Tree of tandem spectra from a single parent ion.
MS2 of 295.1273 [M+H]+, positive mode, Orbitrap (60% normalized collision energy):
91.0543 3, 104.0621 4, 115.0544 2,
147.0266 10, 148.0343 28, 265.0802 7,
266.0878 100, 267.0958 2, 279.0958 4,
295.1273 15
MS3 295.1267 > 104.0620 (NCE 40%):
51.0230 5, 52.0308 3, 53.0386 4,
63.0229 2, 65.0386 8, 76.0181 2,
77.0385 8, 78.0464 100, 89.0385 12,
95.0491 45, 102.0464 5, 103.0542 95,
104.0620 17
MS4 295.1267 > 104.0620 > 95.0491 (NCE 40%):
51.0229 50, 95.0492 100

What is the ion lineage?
C18H19N2S+ -(C10H11N2S)-> C8H8+
What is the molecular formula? C18H18N2S. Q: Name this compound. Fatostatin. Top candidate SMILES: c1(CCC)cc(-c2nc(-c3ccc(C)cc3)cs2)ccn1.
